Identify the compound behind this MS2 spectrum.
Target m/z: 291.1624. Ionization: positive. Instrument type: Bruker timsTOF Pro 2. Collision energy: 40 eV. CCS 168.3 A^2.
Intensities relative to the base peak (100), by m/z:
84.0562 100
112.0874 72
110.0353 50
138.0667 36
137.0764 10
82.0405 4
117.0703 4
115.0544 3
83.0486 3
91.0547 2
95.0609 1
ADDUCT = [M+H]+
FORMULA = C15H19FN4O
SMILES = CCn1nccc1NC(=O)NC(C)c1ccc(C)c(F)c1
